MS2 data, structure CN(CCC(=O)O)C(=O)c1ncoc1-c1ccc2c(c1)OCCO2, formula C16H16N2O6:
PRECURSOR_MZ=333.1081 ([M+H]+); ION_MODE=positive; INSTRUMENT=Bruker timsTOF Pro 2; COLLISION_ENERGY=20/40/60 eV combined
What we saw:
mz,intensity,formula
230.045,100,C12H8NO4+
174.055,46,C10H8NO2+
147.044,39,
163.040,31,
202.050,26,C11H8NO3+
333.108,13,C16H17N2O6+
148.042,13,
175.052,9,
135.044,7,C8H7O2+
107.013,5,C6H3O2+
315.097,5,C16H15N2O5+
243.076,4,C13H11N2O3+
273.088,4,C14H13N2O4+
146.061,3,C9H8NO+
91.054,3,C7H7+
248.056,2,
